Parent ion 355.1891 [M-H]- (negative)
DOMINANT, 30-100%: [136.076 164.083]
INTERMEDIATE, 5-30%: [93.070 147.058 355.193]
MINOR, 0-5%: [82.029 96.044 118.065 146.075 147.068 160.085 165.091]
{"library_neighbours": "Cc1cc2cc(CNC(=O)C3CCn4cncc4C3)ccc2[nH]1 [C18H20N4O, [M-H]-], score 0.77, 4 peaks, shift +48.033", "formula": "C18H24N6O2", "fragments": "164.083 C8H10N3O-; 147.058 C8H7N2O-; 136.076 C8H10NO-; 96.044 C5H6NO-; 93.070 C7H9-; 82.029 C4H4NO-", "rdbe": "10", "smiles": "C#CCCC1(CCC(=O)NC2CCC(=O)N(C)C2c2nccn2C)N=N1", "instrument": "Bruker timsTOF Pro 2", "collision_energy": "20 eV", "ccs": "195.9"}
